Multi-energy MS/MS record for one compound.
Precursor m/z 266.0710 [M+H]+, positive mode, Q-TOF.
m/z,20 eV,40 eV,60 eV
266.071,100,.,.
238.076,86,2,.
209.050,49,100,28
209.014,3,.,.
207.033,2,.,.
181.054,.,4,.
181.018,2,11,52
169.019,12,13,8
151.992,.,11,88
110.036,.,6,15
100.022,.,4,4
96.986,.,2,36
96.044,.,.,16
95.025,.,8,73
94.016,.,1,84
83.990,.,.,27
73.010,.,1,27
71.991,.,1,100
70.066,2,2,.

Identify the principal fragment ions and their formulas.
238.076 C9H12N5OS+; 209.050 C8H9N4OS+; 181.018 C6H5N4OS+; 169.019 C5H5N4OS+; 151.992 C5H2N3OS+; 96.986 C3HN2S+; 96.044 C5H6NO+; 95.025 C4H3N2O+
Q: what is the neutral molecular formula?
C10H11N5O2S
Structure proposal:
CC1CN(c2nnc(-c3ccon3)s2)CC(=O)N1
